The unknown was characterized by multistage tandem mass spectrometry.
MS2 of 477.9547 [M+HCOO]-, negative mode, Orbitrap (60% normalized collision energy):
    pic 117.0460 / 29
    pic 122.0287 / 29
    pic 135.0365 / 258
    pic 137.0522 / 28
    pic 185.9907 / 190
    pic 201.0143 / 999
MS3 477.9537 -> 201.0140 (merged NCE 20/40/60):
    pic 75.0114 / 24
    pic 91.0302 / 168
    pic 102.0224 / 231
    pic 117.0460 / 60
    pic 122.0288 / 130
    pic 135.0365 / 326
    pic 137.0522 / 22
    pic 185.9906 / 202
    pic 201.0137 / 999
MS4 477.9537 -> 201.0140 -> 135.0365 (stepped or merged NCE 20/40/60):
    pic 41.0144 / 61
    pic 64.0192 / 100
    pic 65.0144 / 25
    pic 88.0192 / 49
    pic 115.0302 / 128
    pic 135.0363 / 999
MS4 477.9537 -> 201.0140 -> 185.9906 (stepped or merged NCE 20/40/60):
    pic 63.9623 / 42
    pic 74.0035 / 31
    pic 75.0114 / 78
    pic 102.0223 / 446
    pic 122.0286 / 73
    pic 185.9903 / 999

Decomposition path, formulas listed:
C15H14BrFN3O5S2- -(C8H8BrNO3S)-> C7H6FN2O2S- -(H2O2S)-> C7H4FN2-
C15H14BrFN3O5S2- -(C8H8BrNO3S)-> C7H6FN2O2S- -(CH3)-> C6H3FN2O2S-
formula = C14H13BrFN3O3S2
smiles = c1cc(F)cc2c1N(C)S(=O)(=O)N2CCNC(=O)c1cc(Br)cs1
